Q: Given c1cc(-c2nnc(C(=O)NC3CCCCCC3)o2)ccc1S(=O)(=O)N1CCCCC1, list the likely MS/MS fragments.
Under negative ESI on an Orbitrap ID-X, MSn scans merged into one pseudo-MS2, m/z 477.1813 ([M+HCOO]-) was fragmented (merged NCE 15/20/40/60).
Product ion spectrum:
# Large (30-100%)
41.9983 [CNO-] 292.0762 [C13H14N3O3S-]
# Medium (5-30%)
44.9976 144.0328 431.1773 [C21H27N4O4S-]
